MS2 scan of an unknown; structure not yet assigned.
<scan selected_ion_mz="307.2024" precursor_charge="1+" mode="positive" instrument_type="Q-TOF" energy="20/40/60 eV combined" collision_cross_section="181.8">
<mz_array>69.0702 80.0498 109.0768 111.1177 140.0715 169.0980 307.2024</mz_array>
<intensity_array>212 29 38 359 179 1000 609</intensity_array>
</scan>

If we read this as [M+H]+, the neutral should be 307.2024 - 1.0073 = 306.1951 Da.
The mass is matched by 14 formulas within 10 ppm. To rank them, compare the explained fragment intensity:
C10H26N8OS +0.3 ppm, 100%
C17H26N2O3 +2.6 ppm, 100%
C11H27N6O2P +5.9 ppm, 100%
Coverage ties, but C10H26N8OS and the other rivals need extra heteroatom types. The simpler C17H26N2O3 is right (+2.6 ppm; RDBE 6).
Fragment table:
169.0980 C8H13N2O2+, loss of C9H14O
140.0715 C7H10NO2+, loss of C10H17NO
111.1177 C8H15+, loss of C9H12N2O3
109.0768 C6H9N2+, loss of C11H18O3
69.0702 C5H9+, loss of C12H18N2O3
The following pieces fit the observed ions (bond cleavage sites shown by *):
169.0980 *N1CC(c2cc(COC)on2)C1
111.1177 *C1CCCC(C)(C)C1
Compound: N1(C(=O)C2CCCC(C)(C)C2)CC(c2cc(COC)on2)C1; Formula: C17H26N2O3
